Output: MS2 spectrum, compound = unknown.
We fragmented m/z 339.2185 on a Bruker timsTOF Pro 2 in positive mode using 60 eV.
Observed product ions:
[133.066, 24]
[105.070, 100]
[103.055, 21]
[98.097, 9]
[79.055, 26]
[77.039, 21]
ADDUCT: [M+H]+
FORMULA: C20H26N4O
GROUPS: amide, secondary amine, benzene ring, pyrimidine
SMILES: C1CNCCC(N(Cc2cncnc2)C(=O)c2cc(C)ccc2C)C1
